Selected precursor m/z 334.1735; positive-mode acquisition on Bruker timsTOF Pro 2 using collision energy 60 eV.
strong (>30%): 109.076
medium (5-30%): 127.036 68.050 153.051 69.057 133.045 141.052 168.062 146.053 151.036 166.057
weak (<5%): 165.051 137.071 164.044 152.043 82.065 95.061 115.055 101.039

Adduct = [M+H]+
Formula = C18H21F2N3O
Smiles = CCC1c2cc(F)c(F)cc2CCN1C(=O)Cc1c(C)n[nH]c1C
